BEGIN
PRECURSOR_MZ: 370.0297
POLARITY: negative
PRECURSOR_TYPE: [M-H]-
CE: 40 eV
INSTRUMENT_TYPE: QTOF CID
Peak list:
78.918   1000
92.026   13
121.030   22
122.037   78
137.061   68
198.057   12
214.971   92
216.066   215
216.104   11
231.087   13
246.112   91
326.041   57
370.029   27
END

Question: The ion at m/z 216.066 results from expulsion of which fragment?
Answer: C3H7BrO2
Question: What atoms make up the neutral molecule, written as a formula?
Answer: C15H18BrNO5
Question: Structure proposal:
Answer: COc1cc(C(=O)NC2(C(=O)O)CCCC2)cc(OC)c1Br
